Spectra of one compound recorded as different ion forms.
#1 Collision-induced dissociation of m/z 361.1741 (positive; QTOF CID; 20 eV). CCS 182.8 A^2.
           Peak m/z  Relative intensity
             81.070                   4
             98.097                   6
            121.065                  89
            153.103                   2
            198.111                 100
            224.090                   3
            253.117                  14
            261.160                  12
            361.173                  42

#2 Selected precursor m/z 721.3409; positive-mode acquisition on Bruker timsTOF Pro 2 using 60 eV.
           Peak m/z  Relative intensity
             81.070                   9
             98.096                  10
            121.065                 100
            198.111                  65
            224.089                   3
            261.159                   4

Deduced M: 360.1668 from 361.1741 as [M+H]+, 360.1668 from 721.3409 as [2M+H]+.
formula: C17H23F3N2O3
fragments: from the [M+H]+ precursor, 261.160 C15H21N2O2+; 253.117 C10H16F3N2O2+; 198.111 C8H15F3NO+; 121.065 C8H9O+; 98.097 C6H12N+
smiles: COc1ccc(CNC(=O)NC2CCCC(OCC(F)(F)F)C2)cc1
